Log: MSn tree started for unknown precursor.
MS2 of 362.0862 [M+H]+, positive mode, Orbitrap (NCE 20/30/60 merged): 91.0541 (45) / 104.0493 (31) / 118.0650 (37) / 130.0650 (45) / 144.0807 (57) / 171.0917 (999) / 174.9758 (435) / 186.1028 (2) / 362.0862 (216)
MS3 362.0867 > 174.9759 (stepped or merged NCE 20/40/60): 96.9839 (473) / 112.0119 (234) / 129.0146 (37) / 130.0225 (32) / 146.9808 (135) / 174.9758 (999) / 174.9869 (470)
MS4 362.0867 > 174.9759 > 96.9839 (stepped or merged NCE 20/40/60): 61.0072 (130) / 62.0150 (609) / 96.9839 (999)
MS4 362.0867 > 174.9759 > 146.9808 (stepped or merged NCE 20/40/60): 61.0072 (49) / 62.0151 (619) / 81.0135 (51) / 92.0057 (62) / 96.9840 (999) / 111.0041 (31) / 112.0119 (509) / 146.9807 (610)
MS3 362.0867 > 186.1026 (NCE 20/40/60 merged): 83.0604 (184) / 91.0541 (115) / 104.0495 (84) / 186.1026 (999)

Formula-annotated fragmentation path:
C18H15ClF2N3O+ -(C11H13N3)-> C7H2ClF2O+ -(CO)-> C6H2ClF2+
C18H15ClF2N3O+ -(C7H3ClF2O)-> C11H12N3+
Q: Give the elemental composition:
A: C18H14ClF2N3O
Q: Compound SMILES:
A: C(=O)(NCCc1ccn(-c2ccccc2)n1)c1cc(F)c(F)cc1Cl
